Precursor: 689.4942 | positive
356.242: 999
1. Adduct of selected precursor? [2M+Na]+
2. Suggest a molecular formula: C18H31N5O
3. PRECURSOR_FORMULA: C36H62N10NaO2+
4. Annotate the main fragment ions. 356.242 C18H31N5NaO+
5. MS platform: Bruker timsTOF Pro 2
6. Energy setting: 40 eV
7. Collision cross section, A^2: 261.1
